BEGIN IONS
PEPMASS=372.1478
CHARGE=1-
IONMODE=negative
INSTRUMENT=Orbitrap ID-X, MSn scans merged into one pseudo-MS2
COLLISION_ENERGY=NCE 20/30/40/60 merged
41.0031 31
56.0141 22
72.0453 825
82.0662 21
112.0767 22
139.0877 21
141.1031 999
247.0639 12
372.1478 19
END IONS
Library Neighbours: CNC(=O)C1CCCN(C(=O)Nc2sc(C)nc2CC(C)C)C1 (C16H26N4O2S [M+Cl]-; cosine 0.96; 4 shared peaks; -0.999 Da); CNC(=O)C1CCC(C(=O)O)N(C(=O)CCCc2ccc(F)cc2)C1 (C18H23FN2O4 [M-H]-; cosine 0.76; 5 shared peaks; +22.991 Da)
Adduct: [M-H]-
Neutral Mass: 373.1557
Candidate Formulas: C20H24ClN3O2 (-1.7 ppm), C14H24F4N3O2P (+2.3 ppm), C13H29ClFN5S2 (+3.7 ppm), C10H27N7O4S2 (-4.1 ppm); 38 CHNOPSFCl formulas within 5 ppm
Formula: C20H24ClN3O2
Fragments: 141.1031 C7H13N2O-, 72.0453 C3H6NO-, 41.0031 C2HO-
Smiles: O=C(NC)C1CCCN(C(=O)NC(C)c2ccc(Cl)c3ccccc23)C1
